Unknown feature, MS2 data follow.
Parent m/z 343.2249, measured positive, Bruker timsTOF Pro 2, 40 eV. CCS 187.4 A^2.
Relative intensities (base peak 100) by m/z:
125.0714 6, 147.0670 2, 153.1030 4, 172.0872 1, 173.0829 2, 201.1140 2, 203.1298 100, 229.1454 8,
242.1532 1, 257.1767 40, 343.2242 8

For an [M+H]+ ion, the uncharged species has mass 343.2249 - 1.0073 = 342.2176 Da.
formula_candidates=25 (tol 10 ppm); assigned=C18H26N6O; error=+2.4 ppm; rdbe=9
Proposed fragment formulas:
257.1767 C15H21N4+, loss of C3H6N2O
229.1454 C13H17N4+, loss of C5H10N2O
203.1298 C11H15N4+, loss of C7H12N2O
153.1030 C8H13N2O+, loss of C10H14N4
125.0714 C6H9N2O+, loss of C12H18N4
This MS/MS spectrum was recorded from N1CCN(C2CCN(c3nccn4nc(C(C)(C)C)cc34)CC2)C1=O, which has the formula C18H26N6O.
